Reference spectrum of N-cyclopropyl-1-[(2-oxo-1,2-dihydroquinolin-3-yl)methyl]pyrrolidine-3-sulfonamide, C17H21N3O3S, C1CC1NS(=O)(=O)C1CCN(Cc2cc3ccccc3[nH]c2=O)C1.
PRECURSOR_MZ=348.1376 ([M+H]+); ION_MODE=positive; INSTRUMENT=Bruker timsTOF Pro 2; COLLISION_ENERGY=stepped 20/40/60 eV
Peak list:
158.0604 100 C10H8NO+
130.0655 51 C9H8N+
348.1382 46 C17H22N3O3S+
103.0544 8
115.0545 5
128.0498 5 C9H6N+
160.0715 2
77.0387 2 C6H5+
CCS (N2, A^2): 182.4
